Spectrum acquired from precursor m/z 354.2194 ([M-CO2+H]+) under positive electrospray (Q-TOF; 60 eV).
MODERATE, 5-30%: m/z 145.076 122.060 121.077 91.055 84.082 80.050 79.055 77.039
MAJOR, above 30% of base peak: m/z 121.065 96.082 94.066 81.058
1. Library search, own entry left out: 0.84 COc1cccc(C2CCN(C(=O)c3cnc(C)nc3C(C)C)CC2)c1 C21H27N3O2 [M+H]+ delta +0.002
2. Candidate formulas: C19H31N3O4S (-4.0 ppm), C19H28F5NO2 (-5.2 ppm), C22H30F3NS (-7.9 ppm); 69 CHNOPSFCl formulas within 10 ppm
3. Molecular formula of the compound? C19H31N3O4S
4. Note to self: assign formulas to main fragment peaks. 96.082 C6H10N+, 94.066 C6H8N+, 81.058 C5H7N+
5. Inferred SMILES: c1(CNC(=O)N2CCCC(OC)CC2)ccc(CS(=O)(=O)NC(C)C)cc1
